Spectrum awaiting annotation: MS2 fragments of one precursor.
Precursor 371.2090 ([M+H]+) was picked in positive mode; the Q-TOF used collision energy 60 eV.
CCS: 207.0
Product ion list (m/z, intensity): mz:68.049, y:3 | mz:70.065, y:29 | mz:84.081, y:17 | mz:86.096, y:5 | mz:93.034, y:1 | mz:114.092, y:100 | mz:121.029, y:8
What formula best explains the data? C20H26N4O3
Enter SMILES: O(CC1CC1)c1ccc(C(=O)Nc2cnn(CCN3CCOCC3)c2)cc1
